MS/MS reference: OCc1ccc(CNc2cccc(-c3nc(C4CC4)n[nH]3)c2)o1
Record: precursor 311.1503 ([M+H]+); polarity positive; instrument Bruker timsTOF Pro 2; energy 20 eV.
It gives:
S >30%: 235.0988 [C14H11N4+] 251.1293 [C15H15N4+] 293.1400 [C17H17N4O+]
M 5-30%: 211.0978 [C12H11N4+] 265.1452 [C16H17N4+]
Collision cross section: 172.9
